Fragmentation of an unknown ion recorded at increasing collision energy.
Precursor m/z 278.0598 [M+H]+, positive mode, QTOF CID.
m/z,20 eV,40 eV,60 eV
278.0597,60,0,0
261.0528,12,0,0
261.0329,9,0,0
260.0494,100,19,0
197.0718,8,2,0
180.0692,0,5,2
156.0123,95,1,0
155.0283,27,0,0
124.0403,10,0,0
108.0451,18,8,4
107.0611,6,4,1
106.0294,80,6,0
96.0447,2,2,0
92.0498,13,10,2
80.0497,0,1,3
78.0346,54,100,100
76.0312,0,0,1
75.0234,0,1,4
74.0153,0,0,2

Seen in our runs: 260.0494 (C12H10N3O2S+) tops the low-energy scan, 78.0346 (C5H4N+) tops the high-energy scan.
fragments	260.0494 C12H10N3O2S+, 156.0123 C6H6NO2S+, 155.0283 C6H7N2OS+, 108.0451 C6H6NO+, 106.0294 C6H4NO+, 92.0498 C6H6N+, 78.0346 C5H4N+
formula	C12H11N3O3S
smiles	NS(=O)(=O)c1ccc(NC(=O)c2ccccn2)cc1
